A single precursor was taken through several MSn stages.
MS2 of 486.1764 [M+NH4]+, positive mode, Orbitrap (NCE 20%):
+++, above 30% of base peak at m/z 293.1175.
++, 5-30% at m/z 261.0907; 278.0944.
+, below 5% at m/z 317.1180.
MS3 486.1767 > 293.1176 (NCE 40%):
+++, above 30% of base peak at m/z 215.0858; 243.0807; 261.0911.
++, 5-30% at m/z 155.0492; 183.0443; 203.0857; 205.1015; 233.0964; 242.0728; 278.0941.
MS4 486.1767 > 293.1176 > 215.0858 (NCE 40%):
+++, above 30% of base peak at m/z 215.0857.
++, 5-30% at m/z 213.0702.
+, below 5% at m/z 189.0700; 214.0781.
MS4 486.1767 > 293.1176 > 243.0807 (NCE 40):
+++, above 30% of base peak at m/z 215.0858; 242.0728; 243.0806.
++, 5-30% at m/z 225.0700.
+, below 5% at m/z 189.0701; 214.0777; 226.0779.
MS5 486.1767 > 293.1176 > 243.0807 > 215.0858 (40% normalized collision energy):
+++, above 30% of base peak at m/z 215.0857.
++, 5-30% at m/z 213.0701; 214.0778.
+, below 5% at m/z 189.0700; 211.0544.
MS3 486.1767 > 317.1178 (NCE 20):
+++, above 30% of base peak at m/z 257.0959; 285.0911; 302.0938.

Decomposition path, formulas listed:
C25H28NO9+ -(C6H11NO6)-> C19H17O3+ -(C2H6O3)-> C17H11+
C25H28NO9+ -(C6H11NO6)-> C19H17O3+ -(CH6O2)-> C18H11O+ -(CO)-> C17H11+
C25H28NO9+ -(C4H11NO6)-> C21H17O3+
Formula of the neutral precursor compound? C25H24O9. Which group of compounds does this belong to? Terphenyls. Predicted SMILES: O(c1cc(-c2ccccc2)c(OC)c(O)c1-c1ccccc1)C1OC(C(=O)O)C(O)C(O)C1O. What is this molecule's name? Echoside B.
